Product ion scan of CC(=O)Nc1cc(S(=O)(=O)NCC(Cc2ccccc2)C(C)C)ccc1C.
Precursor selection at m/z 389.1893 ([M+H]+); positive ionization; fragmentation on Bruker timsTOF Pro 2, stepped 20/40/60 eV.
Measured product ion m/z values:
77.0390 14 C6H5+
79.0548 16 C6H7+
91.0549 100 C7H7+
105.0707 62 C8H9+
106.0682 18 C4H12NS+
107.0498 11
119.0864 6 C9H11+
148.0766 69 C9H10NO+
212.0383 57 C9H10NO3S+
229.0648 52
389.1901 23 C21H29N2O3S+
Ion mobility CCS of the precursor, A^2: 188.2
